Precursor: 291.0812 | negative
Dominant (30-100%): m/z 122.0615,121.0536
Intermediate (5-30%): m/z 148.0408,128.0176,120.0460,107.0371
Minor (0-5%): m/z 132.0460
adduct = [M-H]-
formula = C14H16N2O3S
fragments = 148.0408 C8H6NO2-; 122.0615 C7H8NO-; 121.0536 C7H7NO-
rdbe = 8
smiles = Cc1cccc(O)c1NC(=O)Cn1c(C)c(C)sc1=O
name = 2-(4,5-dimethyl-2-oxo-2,3-dihydro-1,3-thiazol-3-yl)-N-(2-hydroxy-6-methylphenyl)acetamide
instrument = Bruker timsTOF Pro 2
collision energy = 60 eV
ccs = 165.6
